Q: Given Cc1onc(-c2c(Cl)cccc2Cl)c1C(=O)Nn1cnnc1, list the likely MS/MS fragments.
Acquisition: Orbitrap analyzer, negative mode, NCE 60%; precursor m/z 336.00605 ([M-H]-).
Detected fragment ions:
68.02486:1.00 C2H2N3-, 203.00095:0.15 C10H4ClN2O-, 167.02445:0.08, 195.01898:0.06 C11H3N2O2-, 115.02953:0.06, 191.00094:0.06, 175.99000:0.05 C9H3ClNO-, 139.02969:0.04, 175.00598:0.04, 141.02147:0.03, 196.02709:0.03, 189.99338:0.03, 65.99798:0.03, 232.00385:0.02, 113.02651:0.02, 41.99811:0.02 CNO-
